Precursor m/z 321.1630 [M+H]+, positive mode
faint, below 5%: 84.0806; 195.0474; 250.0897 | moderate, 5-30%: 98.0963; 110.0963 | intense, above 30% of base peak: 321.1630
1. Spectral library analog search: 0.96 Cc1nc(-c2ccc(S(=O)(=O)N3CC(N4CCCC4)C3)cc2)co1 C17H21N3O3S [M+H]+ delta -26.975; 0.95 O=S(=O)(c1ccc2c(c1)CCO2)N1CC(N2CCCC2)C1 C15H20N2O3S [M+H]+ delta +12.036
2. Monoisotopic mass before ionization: 320.1558
3. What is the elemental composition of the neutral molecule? C17H24N2O2S
4. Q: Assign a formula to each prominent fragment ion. 195.0474 C10H11O2S+; 110.0963 C7H12N+; 98.0963 C6H12N+; 84.0806 C5H10N+
5. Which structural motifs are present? tertiary amine; sulfonamide; benzene ring; pyrrolidine
6. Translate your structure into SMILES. O=S(=O)(c1ccc2c(c1)CCCC2)N1CC(N2CCCC2)C1
7. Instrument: Orbitrap ID-X
8. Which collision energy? NCE 20
